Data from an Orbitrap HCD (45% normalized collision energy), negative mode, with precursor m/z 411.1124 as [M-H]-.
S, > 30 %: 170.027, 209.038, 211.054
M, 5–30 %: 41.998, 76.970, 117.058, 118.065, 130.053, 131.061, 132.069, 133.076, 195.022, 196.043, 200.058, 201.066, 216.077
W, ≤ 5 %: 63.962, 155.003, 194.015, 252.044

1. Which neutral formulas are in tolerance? C10H26FN4O8PS (+0.9 ppm), C14H23Cl2FN6O3 (+1.0 ppm), C20H20N4O4S (-2.1 ppm); 105 CHNOPSFCl formulas within 5 ppm
2. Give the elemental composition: C20H20N4O4S
3. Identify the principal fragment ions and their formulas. 211.054 C9H11N2O2S-; 209.038 C9H9N2O2S-; 195.022 C8H7N2O2S-; 170.027 C7H8NO2S-; 133.076 C8H9N2-; 117.058 C8H7N-; 76.970 CHO2S-; 41.998 CNO-
4. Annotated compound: N-(4-{N-[(5-methyl-3-phenyl-4-isoxazolyl)carbonyl]ethanehydrazonoyl}phenyl)methanesulfonamide
5. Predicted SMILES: CC(=NNC(=O)c1c(-c2ccccc2)noc1C)c1ccc(NS(C)(=O)=O)cc1
